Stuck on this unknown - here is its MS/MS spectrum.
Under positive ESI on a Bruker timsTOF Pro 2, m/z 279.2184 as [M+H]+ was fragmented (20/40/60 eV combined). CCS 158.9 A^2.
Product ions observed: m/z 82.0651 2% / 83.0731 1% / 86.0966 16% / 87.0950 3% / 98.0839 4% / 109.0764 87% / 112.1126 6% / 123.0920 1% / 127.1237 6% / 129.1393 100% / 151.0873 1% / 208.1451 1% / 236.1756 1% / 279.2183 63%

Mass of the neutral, [M+H]+ basis: 279.2184 - 1.0073 = 278.2111 Da
Candidates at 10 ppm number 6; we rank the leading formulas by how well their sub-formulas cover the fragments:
C15H26N4O +1.7 ppm, 98%
C8H23FN10 +7.2 ppm, 59%
C12H27FN4O2 -2.4 ppm, 58%
C13H31N2O2P -4.3 ppm, 58%
C14H31ClN2O -4.9 ppm, 51%
Evidence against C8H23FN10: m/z 151.0873 is matched only by C8H11N2O+ from C15H26N4O.
Selected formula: C15H26N4O (error +1.7 ppm, RDBE 5).
Breaking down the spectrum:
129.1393 C7H17N2+, loss of C8H10N2O
127.1237 C7H15N2+, loss of C8H12N2O
112.1126 C7H14N+, loss of C8H13N3O
109.0764 C6H9N2+, loss of C9H18N2O
86.0966 C5H12N+, loss of C10H15N3O
Fragment-to-structure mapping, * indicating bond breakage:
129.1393 *N1CCN(C)CC1CC
127.1237 *N1CCN(C)CC1CC
112.1126 *CCN(C)CC(*)CC
109.0764 *Cc1cnn(C)c1C
Identified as CCC1CN(C)CCN1C(=O)CCc1cnn(C)c1C (molecular formula C15H26N4O).
